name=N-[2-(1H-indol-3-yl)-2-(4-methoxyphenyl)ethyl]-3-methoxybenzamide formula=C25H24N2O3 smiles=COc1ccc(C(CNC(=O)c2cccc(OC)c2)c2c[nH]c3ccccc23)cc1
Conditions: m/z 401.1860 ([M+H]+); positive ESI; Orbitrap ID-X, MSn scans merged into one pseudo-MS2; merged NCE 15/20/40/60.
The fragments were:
| m/z | rel. int. | ion |
|---|---|---|
| 51.0229 | 6 |  |
| 63.0228 | 4 | C5H3+ |
| 64.0307 | 9 | C5H4+ |
| 77.0385 | 21 | C6H5+ |
| 92.0256 | 20 | C6H4O+ |
| 95.0490 | 11 | C6H7O+ |
| 105.0446 | 4 |  |
| 107.0490 | 18 | C7H7O+ |
| 125.0595 | 25 |  |
| 135.0439 | 100 | C8H7O2+ |
| 267.1013 | 12 | C17H15O3+ |
| 284.1279 | 49 | C17H18NO3+ |
